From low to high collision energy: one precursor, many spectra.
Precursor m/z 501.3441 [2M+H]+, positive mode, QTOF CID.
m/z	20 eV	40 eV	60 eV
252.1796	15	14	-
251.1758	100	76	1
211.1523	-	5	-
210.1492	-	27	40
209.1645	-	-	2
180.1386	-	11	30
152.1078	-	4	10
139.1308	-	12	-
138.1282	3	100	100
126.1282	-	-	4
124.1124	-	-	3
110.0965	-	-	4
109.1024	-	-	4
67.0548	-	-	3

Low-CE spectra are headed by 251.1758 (C14H23N2O2+); high-CE spectra are headed by 138.1282 (C9H16N+).
FRAGMENTS: 251.1758 C14H23N2O2+; 180.1386 C11H18NO+; 138.1282 C9H16N+
FORMULA: C14H22N2O2
SMILES: C(=O)(C1CN(C(C)=O)C1)N1CCC2(CCC2)CC1
